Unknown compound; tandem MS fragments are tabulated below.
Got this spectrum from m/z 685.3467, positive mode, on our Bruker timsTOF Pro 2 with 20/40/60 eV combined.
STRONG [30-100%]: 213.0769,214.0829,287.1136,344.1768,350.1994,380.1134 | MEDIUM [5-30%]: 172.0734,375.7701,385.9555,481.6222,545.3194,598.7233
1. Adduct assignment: [2M+H]+
2. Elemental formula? C18H22N4O3
3. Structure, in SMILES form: COC(=O)CC1Cc2ccccc2N1C(=O)c1ncn(C(C)(C)C)n1
